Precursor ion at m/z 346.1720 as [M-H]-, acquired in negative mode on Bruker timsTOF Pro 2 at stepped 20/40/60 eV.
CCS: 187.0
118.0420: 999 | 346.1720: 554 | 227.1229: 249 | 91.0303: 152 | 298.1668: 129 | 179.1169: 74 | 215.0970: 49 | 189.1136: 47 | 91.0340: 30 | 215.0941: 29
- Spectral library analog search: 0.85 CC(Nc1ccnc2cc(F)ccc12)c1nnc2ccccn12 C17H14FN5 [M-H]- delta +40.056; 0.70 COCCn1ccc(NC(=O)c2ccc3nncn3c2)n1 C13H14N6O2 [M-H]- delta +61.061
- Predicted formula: C17H25N5OS
- Parent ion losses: CH4S (methanethiol) to 298.1668
- 2D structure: CSC1CCC(NC(=O)NC(c2nnc3ccccn23)C(C)C)C1
